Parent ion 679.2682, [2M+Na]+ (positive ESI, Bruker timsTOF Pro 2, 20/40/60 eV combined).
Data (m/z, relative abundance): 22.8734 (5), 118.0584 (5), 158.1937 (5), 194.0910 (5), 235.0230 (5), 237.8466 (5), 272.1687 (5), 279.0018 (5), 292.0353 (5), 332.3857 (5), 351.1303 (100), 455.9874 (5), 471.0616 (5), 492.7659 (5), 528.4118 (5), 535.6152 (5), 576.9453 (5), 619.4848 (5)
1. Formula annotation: C14H24N4OS2
2. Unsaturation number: 5
